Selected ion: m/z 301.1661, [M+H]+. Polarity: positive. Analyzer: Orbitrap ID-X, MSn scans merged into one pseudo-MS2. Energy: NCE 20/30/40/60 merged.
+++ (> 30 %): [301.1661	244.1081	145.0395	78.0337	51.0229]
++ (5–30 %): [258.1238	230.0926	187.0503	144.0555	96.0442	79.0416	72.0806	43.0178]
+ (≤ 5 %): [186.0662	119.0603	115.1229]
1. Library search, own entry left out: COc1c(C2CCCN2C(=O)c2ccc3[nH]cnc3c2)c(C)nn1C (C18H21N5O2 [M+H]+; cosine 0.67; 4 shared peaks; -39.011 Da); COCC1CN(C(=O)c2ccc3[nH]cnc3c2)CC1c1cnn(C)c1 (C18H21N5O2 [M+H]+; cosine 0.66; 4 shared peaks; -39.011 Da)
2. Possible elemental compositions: C16H20N4O2 (+0.7 ppm), C13H24ClF3N2 (+2.7 ppm), C11H21ClN8 (+3.5 ppm); 13 CHNOPSFCl formulas within 5 ppm
3. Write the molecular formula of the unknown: C16H20N4O2
4. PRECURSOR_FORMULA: C16H21N4O2+
5. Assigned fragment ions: 244.1081 C13H14N3O2+, 145.0395 C8H5N2O+, 78.0337 C5H4N+
6. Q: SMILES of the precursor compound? Cc1onc(-c2cccnc2)c1C(=O)N1CCCN(C)CC1
